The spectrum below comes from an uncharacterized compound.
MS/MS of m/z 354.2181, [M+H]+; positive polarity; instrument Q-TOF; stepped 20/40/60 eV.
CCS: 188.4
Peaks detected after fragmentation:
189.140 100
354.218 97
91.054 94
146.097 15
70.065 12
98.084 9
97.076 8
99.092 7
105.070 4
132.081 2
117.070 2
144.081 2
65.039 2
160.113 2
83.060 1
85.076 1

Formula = C21H27N3O2
Smiles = CCOc1ccccc1NC(=O)CN1CCN(Cc2ccccc2)CC1
Name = 2-(4-benzylpiperazin-1-yl)-N-(2-ethoxyphenyl)acetamide
